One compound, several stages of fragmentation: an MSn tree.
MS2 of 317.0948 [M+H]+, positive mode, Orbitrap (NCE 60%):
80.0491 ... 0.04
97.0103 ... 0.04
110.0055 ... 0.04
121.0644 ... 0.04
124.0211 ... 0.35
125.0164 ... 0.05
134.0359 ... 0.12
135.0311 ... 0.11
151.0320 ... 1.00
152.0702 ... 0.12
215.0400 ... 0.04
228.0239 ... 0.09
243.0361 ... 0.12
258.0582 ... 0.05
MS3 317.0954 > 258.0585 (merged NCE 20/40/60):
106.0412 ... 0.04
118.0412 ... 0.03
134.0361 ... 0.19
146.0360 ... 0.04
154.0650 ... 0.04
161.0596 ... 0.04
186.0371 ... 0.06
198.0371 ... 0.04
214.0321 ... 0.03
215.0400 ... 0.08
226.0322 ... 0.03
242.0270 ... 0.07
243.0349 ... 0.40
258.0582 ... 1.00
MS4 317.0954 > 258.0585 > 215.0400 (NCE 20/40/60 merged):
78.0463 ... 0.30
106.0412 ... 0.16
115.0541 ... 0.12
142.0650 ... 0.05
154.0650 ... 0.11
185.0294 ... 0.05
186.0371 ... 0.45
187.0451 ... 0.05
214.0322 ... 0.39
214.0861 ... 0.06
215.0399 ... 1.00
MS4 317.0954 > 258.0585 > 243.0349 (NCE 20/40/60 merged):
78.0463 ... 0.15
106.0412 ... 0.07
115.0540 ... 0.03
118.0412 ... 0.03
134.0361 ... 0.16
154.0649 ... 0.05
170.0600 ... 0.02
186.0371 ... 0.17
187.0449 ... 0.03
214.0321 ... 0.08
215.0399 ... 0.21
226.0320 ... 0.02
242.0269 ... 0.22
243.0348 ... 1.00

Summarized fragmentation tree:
C16H17N2O3S+ -(C2H5NO)-> C14H12NO2S+ -(C2H3O)-> C12H9NOS+
C16H17N2O3S+ -(C2H5NO)-> C14H12NO2S+ -(CH3)-> C13H9NO2S+
Formula: C16H16N2O3S
Give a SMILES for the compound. COc1ccc(C2CC(c3ccsc3)=NN2C(C)=O)cc1O
